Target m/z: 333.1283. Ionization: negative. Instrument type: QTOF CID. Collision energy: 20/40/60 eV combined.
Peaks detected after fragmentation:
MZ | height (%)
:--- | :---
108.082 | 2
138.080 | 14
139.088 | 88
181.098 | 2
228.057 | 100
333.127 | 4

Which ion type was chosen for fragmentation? [M-H]-. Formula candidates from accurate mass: C15H16F2N6O (+0.6 ppm), C17H22N2O3S (+1.4 ppm), C22H19FO2 (-4.0 ppm); 61 CHNOPSFCl formulas within 10 ppm. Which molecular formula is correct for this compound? C17H22N2O3S. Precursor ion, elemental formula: C17H21N2O3S-. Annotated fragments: 228.057 C9H12N2O3S-, 139.088 C7H11N2O-, 138.080 C7H10N2O-. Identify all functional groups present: amide, benzene ring. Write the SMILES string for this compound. Cc1ccc(CS(=O)CC(=O)Nc2cc(C(C)(C)C)no2)cc1. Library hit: N-(3-tert-butyl-1,2-oxazol-5-yl)-2-[(4-methylphenyl)methanesulfinyl]acetamide.
